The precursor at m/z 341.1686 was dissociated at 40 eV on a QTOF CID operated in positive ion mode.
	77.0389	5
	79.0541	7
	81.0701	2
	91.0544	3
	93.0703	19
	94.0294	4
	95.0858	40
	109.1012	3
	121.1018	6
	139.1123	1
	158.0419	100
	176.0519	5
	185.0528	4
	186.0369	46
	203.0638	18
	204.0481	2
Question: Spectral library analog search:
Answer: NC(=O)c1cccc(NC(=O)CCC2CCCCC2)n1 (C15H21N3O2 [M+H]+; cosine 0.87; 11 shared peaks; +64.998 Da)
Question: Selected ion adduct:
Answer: [M+H]+
Question: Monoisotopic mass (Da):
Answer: 340.1598
Question: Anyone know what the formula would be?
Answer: C17H22F2N2O3
Question: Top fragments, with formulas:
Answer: 203.0638 C8H9F2N2O2+; 186.0369 C8H6F2NO2+; 185.0528 C8H7F2N2O+; 158.0419 C7H6F2NO+; 95.0858 C7H11+; 93.0703 C7H9+; 79.0541 C6H7+; 77.0389 C6H5+
Question: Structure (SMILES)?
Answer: O=C(NC1CCCC12CCOCC2)c1cccc(OCC(F)F)n1
